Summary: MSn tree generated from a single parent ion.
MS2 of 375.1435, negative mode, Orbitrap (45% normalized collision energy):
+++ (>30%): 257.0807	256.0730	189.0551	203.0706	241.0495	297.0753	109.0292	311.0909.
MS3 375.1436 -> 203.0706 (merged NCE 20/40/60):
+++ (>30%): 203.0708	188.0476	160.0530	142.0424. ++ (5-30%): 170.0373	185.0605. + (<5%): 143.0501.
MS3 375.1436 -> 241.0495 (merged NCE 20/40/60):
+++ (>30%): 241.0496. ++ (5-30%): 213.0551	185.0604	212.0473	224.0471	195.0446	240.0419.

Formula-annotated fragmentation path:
C20H23O7- -(C8H12O4)-> C12H11O3-
C20H23O7- -(C6H14O3)-> C14H9O4-
By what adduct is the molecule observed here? [M-H]-. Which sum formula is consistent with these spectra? C20H24O7. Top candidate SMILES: COc1cc(C2c3cc(O)c(OC)cc3CC(O)(CO)C2CO)ccc1O. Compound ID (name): Cycloolivil.
